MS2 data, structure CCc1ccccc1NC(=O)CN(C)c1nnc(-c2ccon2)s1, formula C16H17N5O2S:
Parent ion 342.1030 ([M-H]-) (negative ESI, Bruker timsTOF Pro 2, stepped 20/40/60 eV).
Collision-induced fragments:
* 68.013 = 12
* 70.982 = 6
* 81.976 = 2
* 97.994 = 22
* 124.982 = 2
* 125.989 = 17
* 145.076 = 5
* 151.009 = 3
* 152.017 = 9
* 165.023 = 2
* 193.019 = 7
* 216.114 = 100
* 229.055 = 7
* 299.085 = 5
* 314.107 = 18
* 342.102 = 19
Ion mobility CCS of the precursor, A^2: 207.3
